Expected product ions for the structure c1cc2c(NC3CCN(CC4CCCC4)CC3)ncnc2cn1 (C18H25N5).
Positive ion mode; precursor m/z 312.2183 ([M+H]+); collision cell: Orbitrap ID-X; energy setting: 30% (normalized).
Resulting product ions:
DOMINANT (> 30 %)	166.159
INTERMEDIATE (5–30 %)	98.096	213.114	312.219
MINOR (≤ 5 %)	84.081	112.112	138.128	164.143
